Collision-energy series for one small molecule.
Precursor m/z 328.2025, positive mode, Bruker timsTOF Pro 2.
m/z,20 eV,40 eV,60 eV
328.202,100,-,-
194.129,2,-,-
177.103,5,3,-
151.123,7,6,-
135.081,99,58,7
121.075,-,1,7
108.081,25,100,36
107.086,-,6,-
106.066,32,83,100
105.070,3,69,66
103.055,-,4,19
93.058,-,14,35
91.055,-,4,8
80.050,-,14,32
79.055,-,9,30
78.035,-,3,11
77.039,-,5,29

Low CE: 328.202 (C19H26N3O2+) most intense. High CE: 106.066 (C7H8N+) most intense.
Adduct	[M+H]+
Fragments	135.081 C9H11O+; 108.081 C7H10N+; 106.066 C7H8N+; 105.070 C8H9+; 103.055 C8H7+; 93.058 C6H7N+; 80.050 C5H6N+; 79.055 C6H7+
Formula	C19H25N3O2
Smiles	C(=O)(NCc1ccc(C)cc1OC)N(CC)C(C)c1cccnc1
